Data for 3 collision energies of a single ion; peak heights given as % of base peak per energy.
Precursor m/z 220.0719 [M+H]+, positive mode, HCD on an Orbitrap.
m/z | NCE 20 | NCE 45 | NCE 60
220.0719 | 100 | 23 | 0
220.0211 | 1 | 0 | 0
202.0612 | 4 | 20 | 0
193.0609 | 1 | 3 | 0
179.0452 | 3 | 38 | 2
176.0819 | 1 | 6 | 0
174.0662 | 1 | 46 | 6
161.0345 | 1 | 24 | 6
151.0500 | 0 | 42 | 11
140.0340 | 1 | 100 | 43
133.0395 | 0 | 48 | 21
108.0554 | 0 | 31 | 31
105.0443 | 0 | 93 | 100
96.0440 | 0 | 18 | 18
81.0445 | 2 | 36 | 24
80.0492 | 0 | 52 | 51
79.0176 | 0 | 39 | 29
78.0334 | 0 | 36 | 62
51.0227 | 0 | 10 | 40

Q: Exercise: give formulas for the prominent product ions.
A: 202.0612 C10H8N3O2+; 174.0662 C9H8N3O+; 140.0340 C6H6NO3+; 96.0440 C5H6NO+; 81.0445 C4H5N2+; 80.0492 C5H6N+; 79.0176 C5H3O+; 78.0334 C5H4N+
Q: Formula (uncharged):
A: C10H9N3O3
Q: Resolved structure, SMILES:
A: Cn1cc(-n2cc(C(=O)O)ccc2=O)cn1
